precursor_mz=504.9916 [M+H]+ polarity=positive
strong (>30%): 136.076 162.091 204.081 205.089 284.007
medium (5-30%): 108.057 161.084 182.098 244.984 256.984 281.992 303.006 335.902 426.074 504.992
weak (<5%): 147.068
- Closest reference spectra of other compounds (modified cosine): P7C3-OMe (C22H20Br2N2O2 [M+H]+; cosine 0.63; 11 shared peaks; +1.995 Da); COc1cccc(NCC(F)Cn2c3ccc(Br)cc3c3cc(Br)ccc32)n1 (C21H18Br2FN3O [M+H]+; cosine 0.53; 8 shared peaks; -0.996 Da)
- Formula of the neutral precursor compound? C22H19Br2FN2O
- What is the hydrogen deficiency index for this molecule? 13
- What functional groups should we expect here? methoxy, aniline nitrogen, benzene ring, indole, aryl bromide
- Top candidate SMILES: COc1cccc(NCC(F)Cn2c3ccc(Br)cc3c3cc(Br)ccc32)c1
- Name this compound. P7C3-A20
- MS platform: Orbitrap ID-X
- Energy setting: stepped or merged NCE 20/30/60
